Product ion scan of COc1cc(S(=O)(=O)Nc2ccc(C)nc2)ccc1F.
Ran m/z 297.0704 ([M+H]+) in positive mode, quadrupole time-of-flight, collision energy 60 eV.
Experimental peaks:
108.0686 19 C6H8N2+
107.0608 9 C6H7N2+
81.0573 50
80.0496 100 C5H6N+
CCS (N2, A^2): 168.4
